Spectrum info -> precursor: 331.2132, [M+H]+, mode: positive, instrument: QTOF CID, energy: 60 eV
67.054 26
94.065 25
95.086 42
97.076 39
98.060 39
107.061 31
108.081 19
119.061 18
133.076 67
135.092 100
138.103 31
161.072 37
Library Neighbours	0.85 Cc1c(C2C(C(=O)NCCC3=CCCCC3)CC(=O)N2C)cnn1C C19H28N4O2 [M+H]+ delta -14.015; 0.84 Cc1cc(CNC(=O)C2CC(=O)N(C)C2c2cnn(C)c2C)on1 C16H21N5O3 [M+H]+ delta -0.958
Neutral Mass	330.2056
Formula	C18H26N4O2
Smiles	Cc1c(C2C(C(=O)NCC3=CCCCC3)CC(=O)N2C)cnn1C
